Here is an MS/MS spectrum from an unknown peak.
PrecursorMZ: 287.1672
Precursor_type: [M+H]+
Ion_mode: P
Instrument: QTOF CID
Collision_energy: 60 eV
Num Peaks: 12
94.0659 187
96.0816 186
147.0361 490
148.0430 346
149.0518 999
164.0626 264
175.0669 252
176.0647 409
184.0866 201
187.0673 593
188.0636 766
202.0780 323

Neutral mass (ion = [M+H]+): 287.1672 - 1.0073 = 286.1599 Da.
Candidates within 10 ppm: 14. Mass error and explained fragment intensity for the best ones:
C16H19FN4 +1.9 ppm, 92%
C15H24ClFN2 -4.5 ppm, 37%
C11H22N6OS +8.2 ppm, 46%
Unlike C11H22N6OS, C16H19FN4 can explain m/z 149.0518, namely as C8H6FN2+.
Fragment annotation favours C16H19FN4, with a +1.9 ppm error and RDBE of 9.
Fragment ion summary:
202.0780 C11H9FN3+, loss of C5H11N
188.0636 C10H7FN3+, loss of C6H13N
187.0673 C11H8FN2+, loss of C5H12N2
164.0626 C8H7FN3+, loss of C8H13N
149.0518 C8H6FN2+, loss of C8H14N2
148.0430 C8H5FN2+, loss of C8H15N2
147.0361 C8H4FN2+, loss of C8H16N2
Candidate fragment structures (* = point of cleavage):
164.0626 *N(*)c1ncnc2cccc(F)c12
149.0518 *c1ncnc2cccc(F)c12
148.0430 *c1ncnc2cccc(F)c12
147.0361 *c1ncnc2cccc(F)c12
Here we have rac-5-fluoro-4-[(1R,6S)-3-methyl-3,9-diazabicyclo[4.2.1]nonan-9-yl]quinazoline, C16H19FN4, whose SMILES is CN1CCC2CCC(C1)N2c1ncnc2cccc(F)c12.
